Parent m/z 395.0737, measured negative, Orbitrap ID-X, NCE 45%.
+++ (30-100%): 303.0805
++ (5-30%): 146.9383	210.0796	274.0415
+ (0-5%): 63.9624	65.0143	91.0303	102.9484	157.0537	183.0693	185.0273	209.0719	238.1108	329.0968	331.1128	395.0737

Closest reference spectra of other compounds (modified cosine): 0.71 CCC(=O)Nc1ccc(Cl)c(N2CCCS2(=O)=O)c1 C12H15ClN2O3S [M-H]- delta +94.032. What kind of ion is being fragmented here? [M-H]-. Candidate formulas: C20H16F4O2S (+0.7 ppm), C17H20N2O5S2 (-1.0 ppm), C17H23ClF2O2S2 (+3.5 ppm), C17H15ClF6N2 (-4.6 ppm); 105 CHNOPSFCl formulas within 5 ppm. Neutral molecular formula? C17H20N2O5S2. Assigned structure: CCOc1ccc(S(=O)(=O)Nc2cccc(N3CCCS3(=O)=O)c2)cc1.
